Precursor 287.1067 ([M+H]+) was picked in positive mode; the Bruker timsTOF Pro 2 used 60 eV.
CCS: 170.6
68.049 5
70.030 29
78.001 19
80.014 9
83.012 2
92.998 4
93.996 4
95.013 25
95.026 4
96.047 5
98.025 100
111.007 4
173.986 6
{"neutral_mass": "286.0987", "formula": "C12H18N2O4S", "smiles": "CNS(=O)(=O)c1ccc(C(=O)NCC2(C)CCC2)o1"}
